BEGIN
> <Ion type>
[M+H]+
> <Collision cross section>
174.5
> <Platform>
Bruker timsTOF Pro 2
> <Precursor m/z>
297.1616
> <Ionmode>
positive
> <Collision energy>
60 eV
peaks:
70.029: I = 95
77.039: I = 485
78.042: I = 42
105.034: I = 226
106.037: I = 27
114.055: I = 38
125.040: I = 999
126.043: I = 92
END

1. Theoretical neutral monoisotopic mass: 296.1536
2. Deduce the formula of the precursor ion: C15H22FN2O3+
3. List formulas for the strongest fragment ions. 125.040 C7H6FO+, 114.055 C5H8NO2+, 105.034 C7H5O+, 77.039 C6H5+, 70.029 C3H4NO+
4. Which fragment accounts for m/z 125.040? C7H6FO+
5. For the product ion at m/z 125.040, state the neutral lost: C8H16N2O2
6. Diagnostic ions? 77.039 = phenyl
7. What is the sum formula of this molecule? C15H21FN2O3
8. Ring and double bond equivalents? 6
9. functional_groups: urea, benzene ring, morpholine, aryl fluoride
10. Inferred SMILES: CC(C)Oc1ccc(CNC(=O)N2CCOCC2)cc1F
